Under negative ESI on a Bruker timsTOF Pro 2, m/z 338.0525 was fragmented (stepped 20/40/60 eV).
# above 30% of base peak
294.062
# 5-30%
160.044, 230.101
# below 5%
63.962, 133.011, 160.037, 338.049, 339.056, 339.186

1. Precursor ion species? [M-H]-
2. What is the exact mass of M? 339.0599
3. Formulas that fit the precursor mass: C15H17NO4S2 (-0.4 ppm), C14H13NO9 (+2.2 ppm), C7H14Cl2F3N7O (+2.6 ppm); 96 CHNOPSFCl formulas within 10 ppm
4. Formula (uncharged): C15H17NO4S2
5. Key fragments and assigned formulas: 294.062 C14H16NO2S2-; 160.044 C6H10NO2S-
6. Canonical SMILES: O=C(O)CC1CCCCN1S(=O)(=O)c1csc2ccccc12
7. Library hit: 2-[1-(1-benzothiophene-3-sulfonyl)piperidin-2-yl]acetic acid
